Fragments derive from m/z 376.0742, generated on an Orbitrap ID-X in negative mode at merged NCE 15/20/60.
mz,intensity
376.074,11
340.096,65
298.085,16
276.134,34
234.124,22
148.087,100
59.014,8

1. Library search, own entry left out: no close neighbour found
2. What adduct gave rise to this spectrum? [M+Cl]-
3. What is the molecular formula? C14H19N3O5S
4. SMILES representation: CC(=O)OC(C)(C)C(=O)Nc1ccc2c(c1)N(C)S(=O)(=O)N2C
